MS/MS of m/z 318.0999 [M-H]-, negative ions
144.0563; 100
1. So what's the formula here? C17H13N5O2
2. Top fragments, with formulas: 144.0563 C8H6N3-
3. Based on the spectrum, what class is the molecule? Naphthyridines
4. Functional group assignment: urea; benzene ring; pyridine
5. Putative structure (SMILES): N(C(=O)Nc1ccnc2cccnc12)c1ccc2nc(C)oc2c1
6. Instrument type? Orbitrap ID-X
7. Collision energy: merged NCE 15/20/60
